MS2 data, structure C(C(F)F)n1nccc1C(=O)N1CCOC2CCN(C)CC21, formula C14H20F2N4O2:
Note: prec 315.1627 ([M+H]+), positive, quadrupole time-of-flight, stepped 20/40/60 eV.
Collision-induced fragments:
x=315.164 y=100 C14H21F2N4O2+; x=159.037 y=33 C6H5F2N2O+; x=139.031 y=23 C6H4FN2O+; x=202.079 y=16 C8H10F2N3O+; x=96.081 y=16 C6H10N+; x=119.024 y=4 C6H3N2O+; x=203.070 y=3; x=84.025 y=3; x=94.066 y=2 C6H8N+
Ion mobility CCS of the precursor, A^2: 171.5
